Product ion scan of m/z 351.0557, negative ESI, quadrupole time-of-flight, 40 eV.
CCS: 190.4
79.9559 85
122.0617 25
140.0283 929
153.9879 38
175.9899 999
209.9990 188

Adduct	[M-H]-
Candidate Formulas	C16H14ClFN2O4 (+1.0 ppm), C11H18Cl2N6OS (-2.9 ppm), C12H18ClF4O3P (+3.3 ppm), C16H16O7S (+3.7 ppm), C12H9F5N4O3 (+9.9 ppm); 138 CHNOPSFCl formulas within 10 ppm
Formula	C16H14ClFN2O4
Smiles	CC1(C(=O)O)CCN(C(=O)c2cc(-c3cccc(Cl)c3F)no2)C1
